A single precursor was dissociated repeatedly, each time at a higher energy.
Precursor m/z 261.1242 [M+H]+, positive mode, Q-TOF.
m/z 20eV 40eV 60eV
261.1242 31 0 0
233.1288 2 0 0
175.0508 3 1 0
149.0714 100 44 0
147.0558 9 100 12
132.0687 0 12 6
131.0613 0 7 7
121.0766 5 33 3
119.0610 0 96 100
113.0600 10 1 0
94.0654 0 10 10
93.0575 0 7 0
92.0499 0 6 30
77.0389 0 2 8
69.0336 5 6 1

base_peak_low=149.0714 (C8H9N2O+); base_peak_high=119.0610 (C7H7N2+)
Fragments: 149.0714 C8H9N2O+; 147.0558 C8H7N2O+; 132.0687 C8H8N2+; 121.0766 C7H9N2+; 119.0610 C7H7N2+; 94.0654 C6H8N+; 92.0499 C6H6N+
Formula: C14H16N2O3
Smiles: O=C1CN(C(=O)CC2CCOC2)c2ccccc2N1
